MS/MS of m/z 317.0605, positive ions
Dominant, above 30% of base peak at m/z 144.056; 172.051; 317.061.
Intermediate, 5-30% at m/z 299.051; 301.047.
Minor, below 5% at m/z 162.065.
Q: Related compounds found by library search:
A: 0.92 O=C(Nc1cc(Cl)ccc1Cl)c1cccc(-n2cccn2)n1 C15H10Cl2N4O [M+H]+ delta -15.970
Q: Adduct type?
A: [M+H]+
Q: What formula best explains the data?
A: C15H10ClFN4O
Q: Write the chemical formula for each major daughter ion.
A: 299.051 C15H9ClFN4+; 172.051 C9H6N3O+; 144.056 C8H6N3+
Q: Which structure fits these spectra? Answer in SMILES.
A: c1(NC(=O)c2cc(-n3cccn3)ccn2)cc(F)cc(Cl)c1
Q: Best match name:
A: N-(3-chloro-5-fluorophenyl)-4-(1H-pyrazol-1-yl)pyridine-2-carboxamide
Q: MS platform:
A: Bruker timsTOF Pro 2
Q: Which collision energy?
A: 20 eV
Q: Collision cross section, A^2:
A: 173.6
